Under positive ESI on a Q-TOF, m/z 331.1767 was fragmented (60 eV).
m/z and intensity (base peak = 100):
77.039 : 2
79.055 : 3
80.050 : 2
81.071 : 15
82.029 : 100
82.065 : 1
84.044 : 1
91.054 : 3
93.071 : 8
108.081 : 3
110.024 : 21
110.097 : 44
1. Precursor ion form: [M+H]+
2. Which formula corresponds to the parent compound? C17H22N4O3
3. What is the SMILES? Cc1nocc1C(=O)N1CC2CCCC2(c2nc(C(C)C)no2)C1
